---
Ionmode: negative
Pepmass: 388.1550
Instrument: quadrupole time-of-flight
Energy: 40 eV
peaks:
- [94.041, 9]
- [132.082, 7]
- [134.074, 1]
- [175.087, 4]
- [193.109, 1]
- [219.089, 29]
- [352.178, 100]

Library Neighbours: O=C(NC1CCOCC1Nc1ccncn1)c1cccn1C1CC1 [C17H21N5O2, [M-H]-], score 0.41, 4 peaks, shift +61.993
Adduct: [M+Cl]-
Formula: C19H23N5O2
Fragments: 352.178 C19H22N5O2-, 219.089 C10H11N4O2-, 175.087 C10H11N2O-, 132.082 C9H10N-, 94.041 C4H4N3-
Name: 6-cyclopropyl-2-methyl-N-[(3S,4S)-3-[(pyrimidin-4-yl)amino]oxan-4-yl]pyridine-3-carboxamide
Smiles: Cc1nc(C2CC2)ccc1C(=O)NC1CCOCC1Nc1ccncn1
